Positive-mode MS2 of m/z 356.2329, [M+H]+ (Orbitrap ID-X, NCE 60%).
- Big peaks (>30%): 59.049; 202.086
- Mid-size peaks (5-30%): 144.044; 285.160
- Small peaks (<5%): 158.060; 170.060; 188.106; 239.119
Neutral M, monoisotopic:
355.2260
Proposed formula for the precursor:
C21H30N3O2+
Assign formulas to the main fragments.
285.160 C17H21N2O2+; 202.086 C12H12NO2+; 170.060 C11H8NO+; 144.044 C9H6NO+; 59.049 C3H7O+
Interpret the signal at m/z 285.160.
C17H21N2O2+
Parent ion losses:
C4H9N (pyrrolidine) to 285.160
Molecular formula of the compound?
C21H29N3O2
Calculate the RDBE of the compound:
9
What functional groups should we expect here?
amide, methoxy, tertiary amine, benzene ring, indole, pyrrolidine
Compound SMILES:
c1(C(=O)N2CCCC2CN2CCCC2)cn(CCOC)c2ccccc12
